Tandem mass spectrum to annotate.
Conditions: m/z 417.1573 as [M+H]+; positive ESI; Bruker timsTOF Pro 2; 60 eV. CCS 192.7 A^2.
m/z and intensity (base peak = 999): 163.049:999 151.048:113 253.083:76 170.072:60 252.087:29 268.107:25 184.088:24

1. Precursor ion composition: C18H24F3N4O2S+
2. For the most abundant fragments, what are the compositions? 163.049 C6H6F3N2+, 151.048 C5H6F3N2+
3. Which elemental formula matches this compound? C18H23F3N4O2S
4. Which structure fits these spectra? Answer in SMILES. Cc1ccc(S(=O)(=O)N2CCCCC2)cc1NCc1nccn1CC(F)(F)F
